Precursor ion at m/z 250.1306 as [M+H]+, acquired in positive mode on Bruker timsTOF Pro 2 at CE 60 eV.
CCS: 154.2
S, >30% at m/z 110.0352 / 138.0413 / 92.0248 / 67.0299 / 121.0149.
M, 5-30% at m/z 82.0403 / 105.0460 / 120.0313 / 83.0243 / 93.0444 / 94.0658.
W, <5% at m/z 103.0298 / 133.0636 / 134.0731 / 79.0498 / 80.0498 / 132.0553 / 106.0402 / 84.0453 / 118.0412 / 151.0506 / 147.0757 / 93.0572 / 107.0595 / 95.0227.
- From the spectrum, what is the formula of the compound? C11H15N5O2
- Which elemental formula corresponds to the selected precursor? C11H16N5O2+
- How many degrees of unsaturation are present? 7
- Name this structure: 3-ethyl-6-[(1-hydroxycyclobutyl)methyl]-3H,6H,7H-[1,2,3]triazolo[4,5-d]pyrimidin-7-one
- Structure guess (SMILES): CCn1nnc2c(=O)n(CC3(O)CCC3)cnc21
